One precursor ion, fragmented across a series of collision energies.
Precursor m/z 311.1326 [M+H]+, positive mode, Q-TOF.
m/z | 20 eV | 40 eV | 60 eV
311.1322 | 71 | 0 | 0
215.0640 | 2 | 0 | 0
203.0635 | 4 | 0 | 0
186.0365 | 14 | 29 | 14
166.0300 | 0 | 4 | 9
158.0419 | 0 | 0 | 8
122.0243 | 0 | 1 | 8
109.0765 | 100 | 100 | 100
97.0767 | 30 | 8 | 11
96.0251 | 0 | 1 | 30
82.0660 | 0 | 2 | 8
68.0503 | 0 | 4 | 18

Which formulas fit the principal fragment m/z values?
186.0365 C8H6F2NO2+; 109.0765 C6H9N2+; 97.0767 C5H9N2+; 68.0503 C4H6N+
What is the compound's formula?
C14H16F2N4O2
Structural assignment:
Cc1n[nH]c(C)c1CNC(=O)c1cccnc1OCC(F)F
